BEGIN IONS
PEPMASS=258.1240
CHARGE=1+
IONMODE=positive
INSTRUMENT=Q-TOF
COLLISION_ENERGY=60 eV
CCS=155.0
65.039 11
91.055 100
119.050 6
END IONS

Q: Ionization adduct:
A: [M+H]+
Q: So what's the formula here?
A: C14H15N3O2
Q: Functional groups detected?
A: amide, benzene ring
Q: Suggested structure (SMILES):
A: Cc1ccccc1C(=O)NC1(c2ncon2)CCC1
